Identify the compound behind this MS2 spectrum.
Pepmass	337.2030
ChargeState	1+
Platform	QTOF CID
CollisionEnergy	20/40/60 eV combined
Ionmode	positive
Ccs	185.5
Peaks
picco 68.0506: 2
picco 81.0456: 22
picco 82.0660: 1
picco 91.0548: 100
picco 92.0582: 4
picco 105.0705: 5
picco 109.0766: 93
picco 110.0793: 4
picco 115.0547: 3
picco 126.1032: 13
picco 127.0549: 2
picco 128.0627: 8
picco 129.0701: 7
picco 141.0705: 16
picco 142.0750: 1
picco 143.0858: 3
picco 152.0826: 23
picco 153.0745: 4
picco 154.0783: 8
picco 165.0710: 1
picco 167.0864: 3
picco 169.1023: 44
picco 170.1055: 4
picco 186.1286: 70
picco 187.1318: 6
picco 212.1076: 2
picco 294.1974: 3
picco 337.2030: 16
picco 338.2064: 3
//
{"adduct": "[M+H]+", "neutral_mass": "336.1950", "precursor_ion": "C20H25N4O+", "fragments": "186.1286 C13H16N+; 109.0766 C6H9N2+; 91.0548 C7H7+", "formula": "C20H24N4O", "rdbe": "11", "groups": "urea; benzene ring; pyrrolidine; pyrazole", "smiles": "CCn1ccc(CNC(=O)N2C3C=C(c4ccccc4)CC2CC3)n1"}
